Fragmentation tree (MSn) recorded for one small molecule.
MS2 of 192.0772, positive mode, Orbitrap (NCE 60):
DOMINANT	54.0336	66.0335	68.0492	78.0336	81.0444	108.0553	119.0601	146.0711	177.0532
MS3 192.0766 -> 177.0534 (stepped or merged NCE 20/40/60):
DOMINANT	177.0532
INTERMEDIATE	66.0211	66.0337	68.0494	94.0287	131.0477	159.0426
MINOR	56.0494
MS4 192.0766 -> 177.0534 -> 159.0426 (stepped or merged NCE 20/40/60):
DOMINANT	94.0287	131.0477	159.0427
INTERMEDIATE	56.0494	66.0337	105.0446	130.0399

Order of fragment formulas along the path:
C9H10N3O2+ -(CH3)-> C8H7N3O2+ -(H2O)-> C8H5N3O+
Question: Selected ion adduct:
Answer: [M+H]+
Question: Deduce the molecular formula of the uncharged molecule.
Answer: C9H9N3O2
Question: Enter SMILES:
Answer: Cc1cc2ncc(C(=O)O)c(C)n2n1
Question: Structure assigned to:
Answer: 2,7-dimethylpyrazolo[1,5-a]pyrimidine-6-carboxylic acid
